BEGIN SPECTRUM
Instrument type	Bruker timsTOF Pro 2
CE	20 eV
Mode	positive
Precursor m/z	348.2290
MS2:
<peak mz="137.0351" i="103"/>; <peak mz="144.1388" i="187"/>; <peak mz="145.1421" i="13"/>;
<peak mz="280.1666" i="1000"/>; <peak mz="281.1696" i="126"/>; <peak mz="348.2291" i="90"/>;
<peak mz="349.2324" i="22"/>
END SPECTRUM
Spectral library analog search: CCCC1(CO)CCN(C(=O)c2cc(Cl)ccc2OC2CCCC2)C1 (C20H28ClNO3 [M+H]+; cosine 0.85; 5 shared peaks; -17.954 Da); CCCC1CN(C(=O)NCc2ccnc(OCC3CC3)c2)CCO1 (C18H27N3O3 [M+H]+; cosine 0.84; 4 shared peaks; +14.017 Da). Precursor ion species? [M+H]+. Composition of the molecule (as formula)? C19H29N3O3. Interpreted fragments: 280.1666 C14H22N3O3+; 144.1388 C8H18NO+; 137.0351 C6H5N2O2+. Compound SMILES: CC(C)C1CN(C(=O)Nc2ccc(OC3CCCC3)nc2)CCCO1. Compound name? N-[6-(cyclopentyloxy)pyridin-3-yl]-2-(propan-2-yl)-1,4-oxazepane-4-carboxamide.
